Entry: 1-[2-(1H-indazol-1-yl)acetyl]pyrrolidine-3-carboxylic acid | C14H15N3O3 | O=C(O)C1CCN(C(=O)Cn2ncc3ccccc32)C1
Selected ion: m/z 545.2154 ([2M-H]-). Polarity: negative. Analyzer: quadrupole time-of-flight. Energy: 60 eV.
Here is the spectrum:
102.035(0.04) = C7H4N-; 114.056(0.81) = C5H8NO2-; 117.046(0.05) = C7H5N2-; 131.061(1.00) = C8H7N2-
174.071(0.04); 228.115(0.67) = C13H14N3O-; 272.104(0.42) = C14H14N3O3-
